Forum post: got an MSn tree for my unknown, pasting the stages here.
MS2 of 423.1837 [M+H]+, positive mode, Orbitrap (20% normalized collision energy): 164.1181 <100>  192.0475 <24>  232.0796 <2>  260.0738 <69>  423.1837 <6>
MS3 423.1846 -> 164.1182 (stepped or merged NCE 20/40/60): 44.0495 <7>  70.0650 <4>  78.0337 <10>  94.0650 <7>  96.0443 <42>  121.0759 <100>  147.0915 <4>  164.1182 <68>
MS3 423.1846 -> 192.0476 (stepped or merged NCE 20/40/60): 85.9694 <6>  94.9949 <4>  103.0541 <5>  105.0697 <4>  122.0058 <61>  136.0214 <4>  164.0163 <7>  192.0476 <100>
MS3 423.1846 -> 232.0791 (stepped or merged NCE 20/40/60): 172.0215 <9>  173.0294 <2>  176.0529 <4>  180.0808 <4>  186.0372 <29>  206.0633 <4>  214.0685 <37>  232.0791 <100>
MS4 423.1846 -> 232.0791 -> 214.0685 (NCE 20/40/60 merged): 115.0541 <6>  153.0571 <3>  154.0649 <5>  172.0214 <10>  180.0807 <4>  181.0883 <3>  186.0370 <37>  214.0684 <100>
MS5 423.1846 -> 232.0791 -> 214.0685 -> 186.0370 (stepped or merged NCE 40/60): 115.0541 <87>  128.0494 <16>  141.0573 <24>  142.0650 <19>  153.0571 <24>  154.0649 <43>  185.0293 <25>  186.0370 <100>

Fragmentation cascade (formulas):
C23H27N4O2S+ -(C14H13NO2S)-> C9H14N3+
C23H27N4O2S+ -(C13H17N3O)-> C10H10NOS+
C23H27N4O2S+ -(C10H13N3O)-> C13H14NOS+ -(H2O)-> C13H12NS+ -(C2H4)-> C11H8NS+
{"formula": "C23H26N4O2S", "smiles": "O=C(Nc1sc2c(c1CN1CCN(c3ccccn3)CC1)CCCC2)c1ccco1"}
